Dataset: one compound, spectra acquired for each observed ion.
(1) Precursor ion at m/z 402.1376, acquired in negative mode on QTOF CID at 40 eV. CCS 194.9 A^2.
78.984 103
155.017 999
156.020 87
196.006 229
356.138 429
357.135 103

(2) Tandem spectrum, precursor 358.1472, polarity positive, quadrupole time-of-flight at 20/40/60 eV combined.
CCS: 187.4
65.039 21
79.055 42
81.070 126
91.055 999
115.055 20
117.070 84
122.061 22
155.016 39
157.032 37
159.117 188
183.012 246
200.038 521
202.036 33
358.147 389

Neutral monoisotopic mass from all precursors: 357.1394 from 402.1376 as [M+HCOO]-, 357.1399 from 358.1472 as [M+H]+.
Which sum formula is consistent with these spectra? C20H23NO3S
Annotate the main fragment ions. from the [M+HCOO]- precursor, 196.006 C8H6NO3S-, 155.017 C7H7O2S-, 78.984 CH3O2S-
Q: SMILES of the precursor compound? CS(=O)(=O)c1cccc(C(=O)NCC2(c3ccccc3)CCCC2)c1
